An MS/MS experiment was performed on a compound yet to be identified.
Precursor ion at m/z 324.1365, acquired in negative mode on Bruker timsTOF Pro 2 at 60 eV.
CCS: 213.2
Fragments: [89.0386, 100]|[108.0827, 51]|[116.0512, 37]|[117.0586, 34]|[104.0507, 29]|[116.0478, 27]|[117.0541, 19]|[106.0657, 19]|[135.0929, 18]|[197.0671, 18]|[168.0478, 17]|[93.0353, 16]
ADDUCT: [M-H]-
PRECURSOR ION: C18H18N3O3-
FRAGMENTS: 117.0586 C8H7N-; 116.0512 C8H6N-; 89.0386 C7H5-
FORMULA: C18H19N3O3
RDBE: 11
GROUPS: carboxylic acid; amide; benzene ring; pyrazole
SMILES: O=C(O)c1ccc2c(c1)CN(C(=O)c1ccnn1C1CCCC1)C2
